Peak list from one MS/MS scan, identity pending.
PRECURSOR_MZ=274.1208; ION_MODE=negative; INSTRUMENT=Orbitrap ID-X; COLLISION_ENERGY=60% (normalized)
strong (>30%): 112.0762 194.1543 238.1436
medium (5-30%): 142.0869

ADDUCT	[M+Cl]-
FORMULA	C13H21NO3
SMILES	O=C(O)C1CCC(NC(=O)C2CCCC2)CC1
NAME	4-cyclopentaneamidocyclohexane-1-carboxylic acid
